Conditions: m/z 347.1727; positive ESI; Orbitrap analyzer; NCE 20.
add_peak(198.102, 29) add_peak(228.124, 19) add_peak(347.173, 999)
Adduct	[M+H]+
Formula	C18H18N8
Smiles	c1(N2CCC3CN(c4ccc(C#N)cn4)CC32)nccn2c(C)nnc12
